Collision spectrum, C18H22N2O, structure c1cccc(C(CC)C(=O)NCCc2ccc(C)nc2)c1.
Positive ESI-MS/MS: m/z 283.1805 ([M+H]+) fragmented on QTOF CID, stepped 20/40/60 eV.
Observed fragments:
msms <- data.frame(mass_to_charge = c(77.0400, 91.0555, 92.0512, 106.0661, 107.0741, 120.0819, 283.1824),
  rel = c(4, 4, 4, 3, 6, 83, 100))
